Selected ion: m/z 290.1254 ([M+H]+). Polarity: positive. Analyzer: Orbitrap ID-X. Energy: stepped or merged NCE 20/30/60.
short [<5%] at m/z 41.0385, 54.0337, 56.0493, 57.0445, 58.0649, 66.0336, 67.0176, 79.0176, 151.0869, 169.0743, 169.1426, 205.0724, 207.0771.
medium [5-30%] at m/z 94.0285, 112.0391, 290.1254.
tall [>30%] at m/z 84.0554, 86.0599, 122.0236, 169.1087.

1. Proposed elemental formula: C13H15N5O3
2. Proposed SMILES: c1cc(C(=O)N2CCOCC2c2ncnn2C)c[nH]c1=O
